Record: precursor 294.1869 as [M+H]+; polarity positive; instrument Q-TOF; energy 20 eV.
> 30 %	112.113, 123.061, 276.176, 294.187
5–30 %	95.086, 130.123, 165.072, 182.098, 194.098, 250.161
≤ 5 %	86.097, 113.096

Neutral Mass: 293.1791
Precursor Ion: C17H25FNO2+
Fragments: 276.176 C17H23FNO+, 123.061 C8H8F+, 112.113 C7H14N+
Neutral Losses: H2O (water) to 276.176
Formula: C17H24FNO2
Rdbe: 6
Groups: amide; benzene ring; aryl fluoride
Smiles: CC1CC(CNC(=O)CC(C)c2ccc(F)cc2)C(C)O1
